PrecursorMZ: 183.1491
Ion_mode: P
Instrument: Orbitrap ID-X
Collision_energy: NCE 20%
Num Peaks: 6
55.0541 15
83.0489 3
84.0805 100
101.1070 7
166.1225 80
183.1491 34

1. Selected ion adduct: [M+H]+
2. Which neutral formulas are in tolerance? C10H18N2O (-0.5 ppm)
3. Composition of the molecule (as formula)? C10H18N2O
4. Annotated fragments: 166.1225 C10H16NO+; 84.0805 C5H10N+; 55.0541 C4H7+
5. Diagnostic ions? 84.0805 = tetrahydropyridinium (piperidine type)
6. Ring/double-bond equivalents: 3
7. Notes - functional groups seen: amide; primary amine; piperidine
8. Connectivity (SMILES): NC1CCCN(C(=O)C2CCC2)C1
